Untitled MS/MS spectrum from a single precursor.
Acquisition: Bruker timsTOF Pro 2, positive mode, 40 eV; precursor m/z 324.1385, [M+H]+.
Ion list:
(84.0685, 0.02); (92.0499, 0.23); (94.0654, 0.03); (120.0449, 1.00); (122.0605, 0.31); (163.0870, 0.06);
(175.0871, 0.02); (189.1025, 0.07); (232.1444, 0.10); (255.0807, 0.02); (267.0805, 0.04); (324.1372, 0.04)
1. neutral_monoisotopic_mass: 323.1304
2. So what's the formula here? C15H21N3O3S
3. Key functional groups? amide; tertiary amine; pyridine; piperazine
4. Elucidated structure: C1CN(C2CCS(=O)(=O)C2)CCN1C(=O)c1ccc(C)nc1
